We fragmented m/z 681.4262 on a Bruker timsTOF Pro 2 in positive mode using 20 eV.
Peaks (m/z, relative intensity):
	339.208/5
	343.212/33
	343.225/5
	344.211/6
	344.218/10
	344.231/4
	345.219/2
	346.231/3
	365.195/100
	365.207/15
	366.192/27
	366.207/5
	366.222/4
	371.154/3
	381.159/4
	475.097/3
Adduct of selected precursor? [2M+H]+
Computed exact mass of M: 340.2111
Provide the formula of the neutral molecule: C16H28N4O4
